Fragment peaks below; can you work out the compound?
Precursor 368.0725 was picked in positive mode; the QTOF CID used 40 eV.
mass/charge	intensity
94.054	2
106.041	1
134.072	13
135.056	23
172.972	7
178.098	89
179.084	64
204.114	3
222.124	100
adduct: [M+H]+
formula: C14H18BrN5O2
groups: amide, pyrazole, aryl bromide
smiles: CC1Cc2c(C(=O)NCCn3cc(Br)cn3)n[nH]c2C(C)O1
